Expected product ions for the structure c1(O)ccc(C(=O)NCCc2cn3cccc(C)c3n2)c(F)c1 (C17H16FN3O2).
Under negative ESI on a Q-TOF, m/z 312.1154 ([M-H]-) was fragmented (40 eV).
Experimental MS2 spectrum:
**Strong (> 30 %)** 111.026 [C6H4FO-]
**Medium (5–30 %)** 91.019 [C6H3O-] 110.018 138.012 146.024 [C8H4NO2-] 154.031 [C7H5FNO2-]
**Weak (≤ 5 %)** 136.020 [C7H3FNO-] 166.031 [C8H5FNO2-] 312.118 [C17H15FN3O2-]
